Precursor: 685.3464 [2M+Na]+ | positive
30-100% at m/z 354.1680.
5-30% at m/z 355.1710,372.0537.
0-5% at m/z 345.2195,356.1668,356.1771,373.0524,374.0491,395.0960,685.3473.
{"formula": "C19H25NO4", "precursor_ion": "C38H50N2NaO8+", "instrument": "Bruker timsTOF Pro 2", "collision_energy": "20 eV", "ccs": "262.3"}
